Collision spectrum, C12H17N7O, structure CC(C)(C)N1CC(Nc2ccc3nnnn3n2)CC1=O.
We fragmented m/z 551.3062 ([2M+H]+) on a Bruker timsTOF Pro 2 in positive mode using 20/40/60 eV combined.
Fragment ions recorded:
[276.157] 100 (C12H18N7O+), [140.108] 41 (C8H14NO+), [84.045] 33 (C4H6NO+), [137.058] 18 (C4H5N6+), [220.094] 7 (C8H10N7O+), [109.051] 4, [551.309] 3
